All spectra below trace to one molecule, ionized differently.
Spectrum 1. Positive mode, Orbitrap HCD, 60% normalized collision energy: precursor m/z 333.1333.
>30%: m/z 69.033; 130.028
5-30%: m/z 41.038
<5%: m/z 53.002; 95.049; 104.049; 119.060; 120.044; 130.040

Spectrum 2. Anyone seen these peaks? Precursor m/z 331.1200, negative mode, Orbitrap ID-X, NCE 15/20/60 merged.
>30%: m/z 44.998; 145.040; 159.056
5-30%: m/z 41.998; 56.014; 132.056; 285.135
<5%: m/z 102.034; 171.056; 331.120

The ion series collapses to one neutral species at 332.1260 from 333.1333 as [M+H]+; 332.1273 from 331.1200 as [M-H]-.
Neutral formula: C19H16N4O2
Annotated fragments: from the [M-H]- precursor, 171.056 C10H7N2O-, 159.056 C9H7N2O-, 145.040 C8H5N2O-, 41.998 CNO-
Please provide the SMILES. c1(-c2ccccc2)noc(CC(C)NC(=O)c2cccc(C#N)c2)n1
Compound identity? 3-cyano-N-[1-(3-phenyl-1,2,4-oxadiazol-5-yl)propan-2-yl]benzamide
